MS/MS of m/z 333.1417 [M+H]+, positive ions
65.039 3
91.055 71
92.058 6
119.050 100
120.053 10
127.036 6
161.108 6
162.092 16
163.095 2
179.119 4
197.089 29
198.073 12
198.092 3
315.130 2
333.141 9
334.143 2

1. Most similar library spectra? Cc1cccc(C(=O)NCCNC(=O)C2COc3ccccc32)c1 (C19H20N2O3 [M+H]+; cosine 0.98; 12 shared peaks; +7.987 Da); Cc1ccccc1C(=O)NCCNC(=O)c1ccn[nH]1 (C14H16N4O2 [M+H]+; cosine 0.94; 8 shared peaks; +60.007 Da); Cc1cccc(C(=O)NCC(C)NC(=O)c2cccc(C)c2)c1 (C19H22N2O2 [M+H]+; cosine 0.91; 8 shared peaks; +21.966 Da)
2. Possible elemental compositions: C13H24N4O2S2 (+1.1 ppm), C18H18F2N2O2 (+2.4 ppm), C12H21ClN6O3 (-5.8 ppm); 62 CHNOPSFCl formulas within 10 ppm
3. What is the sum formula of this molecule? C18H18F2N2O2
4. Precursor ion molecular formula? C18H19F2N2O2+
5. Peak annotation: 198.073 C10H10F2NO+, 197.089 C10H11F2N2+, 127.036 C7H5F2+, 119.050 C8H7O+, 91.055 C7H7+
6. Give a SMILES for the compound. Cc1cccc(C(=O)NCCNC(=O)Cc2cc(F)ccc2F)c1
7. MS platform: Bruker timsTOF Pro 2
8. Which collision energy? 20/40/60 eV combined
9. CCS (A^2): 181.8
